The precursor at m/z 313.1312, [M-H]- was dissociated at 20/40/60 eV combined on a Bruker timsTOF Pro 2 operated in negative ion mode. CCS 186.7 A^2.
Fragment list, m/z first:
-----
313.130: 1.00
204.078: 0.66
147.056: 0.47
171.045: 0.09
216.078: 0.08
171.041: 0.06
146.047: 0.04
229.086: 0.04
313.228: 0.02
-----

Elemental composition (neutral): C16H18N4O3
Inferred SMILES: CCc1nocc1CN(C)C(=O)c1ccc2c(c1)[nH]c(=O)n2C
